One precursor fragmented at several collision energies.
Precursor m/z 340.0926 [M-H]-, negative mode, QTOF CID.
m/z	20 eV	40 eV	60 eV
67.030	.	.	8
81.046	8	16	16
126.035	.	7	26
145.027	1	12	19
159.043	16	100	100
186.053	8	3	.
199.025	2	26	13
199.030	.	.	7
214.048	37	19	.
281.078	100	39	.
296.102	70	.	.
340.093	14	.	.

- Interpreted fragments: 296.102 C14H13F3N3O-, 214.048 C10H7F3NO-, 199.025 C9H4F3NO-, 159.043 C8H6F3-, 145.027 C7H4F3-, 126.035 C9H4N-, 81.046 C4H5N2-
- Molecular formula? C15H14F3N3O3
- Structure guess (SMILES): CN(Cc1cccc(C(F)(F)F)c1)C(=O)c1c(C(=O)O)cnn1C
- Identity: 1-methyl-5-[methyl({[3-(trifluoromethyl)phenyl]methyl})carbamoyl]-1H-pyrazole-4-carboxylic acid
